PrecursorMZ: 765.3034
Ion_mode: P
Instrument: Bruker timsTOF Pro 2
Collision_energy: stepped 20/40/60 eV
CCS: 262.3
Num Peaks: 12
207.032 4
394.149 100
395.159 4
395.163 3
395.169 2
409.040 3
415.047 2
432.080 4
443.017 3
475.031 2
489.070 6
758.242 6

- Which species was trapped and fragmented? [2M+Na]+
- Mass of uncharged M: 371.1569
- Write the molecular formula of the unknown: C16H20F3N5O2
- PRECURSOR_FORMULA: C32H40F6N10NaO4+
